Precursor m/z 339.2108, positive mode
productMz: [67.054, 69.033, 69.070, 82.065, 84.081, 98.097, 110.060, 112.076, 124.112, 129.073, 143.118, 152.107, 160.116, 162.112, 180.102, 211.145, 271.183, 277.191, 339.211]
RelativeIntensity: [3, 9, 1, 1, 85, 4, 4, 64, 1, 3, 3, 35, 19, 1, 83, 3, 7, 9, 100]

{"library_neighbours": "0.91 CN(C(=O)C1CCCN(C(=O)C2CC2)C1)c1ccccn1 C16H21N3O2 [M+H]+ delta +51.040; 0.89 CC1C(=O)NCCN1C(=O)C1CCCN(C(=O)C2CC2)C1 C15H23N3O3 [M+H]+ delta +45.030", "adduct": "[M+H]+", "formula": "C18H30N2O2S", "diagnostic_ions": "84.081 = tetrahydropyridinium (piperidine type)", "name": "1-cyclopropanecarbonyl-N-[3-(ethylsulfanyl)cyclopentyl]-N-methylpiperidine-3-carboxamide", "smiles": "CCSC1CCC(N(C)C(=O)C2CCCN(C(=O)C3CC3)C2)C1", "instrument": "Bruker timsTOF Pro 2", "collision_energy": "20/40/60 eV combined", "ccs": "186.7"}
